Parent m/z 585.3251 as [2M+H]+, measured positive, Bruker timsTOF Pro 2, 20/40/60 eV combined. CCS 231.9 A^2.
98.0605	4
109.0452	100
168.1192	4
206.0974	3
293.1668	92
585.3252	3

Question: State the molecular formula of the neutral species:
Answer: C16H21FN2O2
Question: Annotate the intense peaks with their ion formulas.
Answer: 109.0452 C7H6F+, 98.0605 C5H8NO+
Question: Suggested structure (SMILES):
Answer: CC(C)N(Cc1ccc(F)cc1)C(=O)C1CCCC(=O)N1
